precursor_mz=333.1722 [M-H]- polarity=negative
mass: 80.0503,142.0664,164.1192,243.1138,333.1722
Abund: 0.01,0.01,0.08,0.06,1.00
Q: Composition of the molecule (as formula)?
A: C20H22N4O
Q: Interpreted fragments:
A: 164.1192 C9H14N3-
Q: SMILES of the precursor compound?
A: O=C(c1ccc(-c2ccccc2)[nH]1)N1CCC(Cc2ncc[nH]2)CC1
Q: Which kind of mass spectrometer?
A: Orbitrap ID-X
Q: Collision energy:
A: 20% (normalized)
